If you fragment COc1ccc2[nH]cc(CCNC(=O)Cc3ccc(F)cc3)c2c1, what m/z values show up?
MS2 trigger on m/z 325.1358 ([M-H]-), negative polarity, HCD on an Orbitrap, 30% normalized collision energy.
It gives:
41.9981	73	CNO-
109.0452	16	C7H6F-
135.0248	3	C8H4FO-
144.0450	29	C9H6NO-
145.0529	3	C9H7NO-
152.0509	7
157.0526	12	C10H7NO-
174.0792	5	C10H10N2O-
189.1026	38	C11H13N2O-
215.0819	8	C12H11N2O2-
310.1118	100	C18H15FN2O2-
325.1353	65	C19H18FN2O2-
